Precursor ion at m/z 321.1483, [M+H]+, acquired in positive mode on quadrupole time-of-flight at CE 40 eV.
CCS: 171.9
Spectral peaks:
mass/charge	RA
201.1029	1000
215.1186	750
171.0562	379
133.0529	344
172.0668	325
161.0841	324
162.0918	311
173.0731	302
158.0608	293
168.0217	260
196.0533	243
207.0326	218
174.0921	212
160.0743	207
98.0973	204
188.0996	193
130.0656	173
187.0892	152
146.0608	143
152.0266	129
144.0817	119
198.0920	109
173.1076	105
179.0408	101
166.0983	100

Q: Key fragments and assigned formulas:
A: 168.0217 C8H7ClNO+; 166.0983 C8H12N3O+; 152.0266 C8H7ClN+; 146.0608 C9H8NO+; 130.0656 C9H8N+
Q: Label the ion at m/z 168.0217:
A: C8H7ClNO+
Q: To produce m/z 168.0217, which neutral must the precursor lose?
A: C8H15N3
Q: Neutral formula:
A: C16H21ClN4O
Q: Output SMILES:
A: CCN(C(=O)c1cn(CCC(C)C)nn1)c1ccccc1Cl
